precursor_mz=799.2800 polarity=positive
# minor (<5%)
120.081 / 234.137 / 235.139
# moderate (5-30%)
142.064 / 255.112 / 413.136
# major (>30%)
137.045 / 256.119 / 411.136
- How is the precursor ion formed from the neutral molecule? [2M+Na]+
- Proposed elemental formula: C20H24N2O4S
- For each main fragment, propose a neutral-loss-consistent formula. 120.081 C8H10N+
- Give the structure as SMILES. Cc1ccc(S(=O)(=O)N(CC(=O)N2CCOCC2)c2ccccc2C)cc1
- Instrument: Bruker timsTOF Pro 2
- Energy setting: 60 eV
- CCS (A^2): 284.6
